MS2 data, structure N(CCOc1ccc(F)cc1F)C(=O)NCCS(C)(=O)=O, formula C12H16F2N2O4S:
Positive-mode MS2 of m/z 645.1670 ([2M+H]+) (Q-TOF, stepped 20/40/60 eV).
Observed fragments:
m 5-30%:
107.0148	124.0459
s >30%:
124.0411	124.0437
Ion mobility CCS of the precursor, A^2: 237.8
